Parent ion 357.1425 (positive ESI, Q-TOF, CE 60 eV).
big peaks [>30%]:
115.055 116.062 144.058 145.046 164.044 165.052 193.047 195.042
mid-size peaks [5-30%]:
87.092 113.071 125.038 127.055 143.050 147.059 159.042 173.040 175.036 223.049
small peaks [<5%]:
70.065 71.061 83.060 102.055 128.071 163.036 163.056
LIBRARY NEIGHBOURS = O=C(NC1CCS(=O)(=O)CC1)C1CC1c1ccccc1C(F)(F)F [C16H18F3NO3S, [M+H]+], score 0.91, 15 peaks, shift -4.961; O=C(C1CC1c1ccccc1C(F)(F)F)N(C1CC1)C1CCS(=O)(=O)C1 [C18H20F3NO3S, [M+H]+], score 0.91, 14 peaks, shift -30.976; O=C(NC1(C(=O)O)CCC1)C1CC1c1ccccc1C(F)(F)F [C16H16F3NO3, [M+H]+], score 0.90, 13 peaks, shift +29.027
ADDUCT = [M+H]+
NEUTRAL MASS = 356.1348
CANDIDATE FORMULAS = C9H21ClF4N6O2 (+0.4 ppm), C17H19F3N2O3 (+1.3 ppm), C14H23ClF6O (+3.0 ppm), C12H20ClF3N6O (+3.7 ppm), C15H27F2O3PS (-9.6 ppm); 79 CHNOPSFCl formulas within 10 ppm
FORMULA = C17H19F3N2O3
PRECURSOR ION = C17H20F3N2O3+
GROUPS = amide, alcohol, benzene ring, piperazine, trifluoromethyl
SMILES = O=C(CO)N1CCN(C(=O)C2CC2c2ccccc2C(F)(F)F)CC1
